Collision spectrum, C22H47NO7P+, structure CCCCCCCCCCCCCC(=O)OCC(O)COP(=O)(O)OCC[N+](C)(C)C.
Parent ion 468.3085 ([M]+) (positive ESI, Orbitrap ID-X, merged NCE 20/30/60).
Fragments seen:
```text
[57.0697, 49] (C4H9+)
[60.0806, 156] (C3H10N+)
[71.0728, 42] (C4H9N+)
[71.0853, 25] (C5H11+)
[86.0962, 459] (C5H12N+)
[104.1067, 771] (C5H14NO+)
[124.9996, 238] (C2H6O4P+)
[184.0733, 999] (C5H15NO4P+)
[285.2427, 33] (C17H33O3+)
[450.2983, 69] (C22H45NO6P+)
[468.3080, 386] (C22H47NO7P+)
```
